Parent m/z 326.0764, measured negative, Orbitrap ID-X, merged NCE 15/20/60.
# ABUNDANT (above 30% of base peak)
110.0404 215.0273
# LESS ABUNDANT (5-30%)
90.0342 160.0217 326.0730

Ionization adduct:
[M-H]-
If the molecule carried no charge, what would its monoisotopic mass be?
327.0842
Which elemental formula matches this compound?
C17H14FN3OS
Structural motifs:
urea; benzene ring; pyridine; thiophene; aryl fluoride
Please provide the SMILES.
c1(CNC(=O)Nc2ccccc2F)cccnc1-c1cccs1
